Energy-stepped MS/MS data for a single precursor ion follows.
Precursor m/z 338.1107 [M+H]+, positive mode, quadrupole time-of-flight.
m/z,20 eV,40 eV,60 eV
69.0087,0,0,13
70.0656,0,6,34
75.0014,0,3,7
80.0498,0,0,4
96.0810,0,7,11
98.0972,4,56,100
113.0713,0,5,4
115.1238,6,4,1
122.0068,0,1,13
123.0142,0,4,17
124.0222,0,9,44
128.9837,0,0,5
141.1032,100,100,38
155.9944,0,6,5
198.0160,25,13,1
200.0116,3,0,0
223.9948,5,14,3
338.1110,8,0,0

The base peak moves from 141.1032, C7H13N2O+, at the lowest energy to 98.0972, C6H12N+, at the highest.
- What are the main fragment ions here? 223.9948 C8H6N3OS2+; 198.0160 C7H8N3S2+; 141.1032 C7H13N2O+; 98.0972 C6H12N+; 96.0810 C6H10N+; 70.0656 C4H8N+; 69.0087 C2HN2O+
- Predicted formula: C14H19N5OS2
- Translate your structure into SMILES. O=C(Nc1nc(-c2sccc2C)ns1)NC1CCN(C)CC1
- Common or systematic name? 1-(1-methylpiperidin-4-yl)-3-[3-(3-methylthiophen-2-yl)-1,2,4-thiadiazol-5-yl]urea
